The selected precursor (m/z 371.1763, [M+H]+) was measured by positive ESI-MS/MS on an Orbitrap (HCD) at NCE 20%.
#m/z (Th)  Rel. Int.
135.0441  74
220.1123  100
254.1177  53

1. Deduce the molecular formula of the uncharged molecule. C24H22N2O2
2. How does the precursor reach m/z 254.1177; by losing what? C8H7N
3. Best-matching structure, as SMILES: COc1cccc(C(=O)NCC(c2ccccc2)c2c[nH]c3ccccc23)c1
4. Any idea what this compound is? N-[2-(1H-indol-3-yl)-2-phenylethyl]-3-methoxybenzamide
